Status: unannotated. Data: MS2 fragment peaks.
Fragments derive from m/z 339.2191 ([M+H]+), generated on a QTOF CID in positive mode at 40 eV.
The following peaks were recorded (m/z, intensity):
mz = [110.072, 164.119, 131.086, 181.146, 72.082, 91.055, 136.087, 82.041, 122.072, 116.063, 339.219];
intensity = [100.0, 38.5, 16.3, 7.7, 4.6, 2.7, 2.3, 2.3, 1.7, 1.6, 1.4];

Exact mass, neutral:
338.2107
Annotate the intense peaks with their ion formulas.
164.119 C9H14N3+; 131.086 C10H11+; 110.072 C5H8N3+
Identify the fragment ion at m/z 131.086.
C10H11+
Which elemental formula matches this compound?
C20H26N4O
Detected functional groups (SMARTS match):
amide, benzene ring
Top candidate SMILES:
Cc1ccc(C=CCC(=O)NC(c2nnc3n2CCC3)C(C)C)cc1
Name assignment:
N-(2-methyl-1-{5H,6H,7H-pyrrolo[2,1-c][1,2,4]triazol-3-yl}propyl)-4-(4-methylphenyl)but-3-enamide
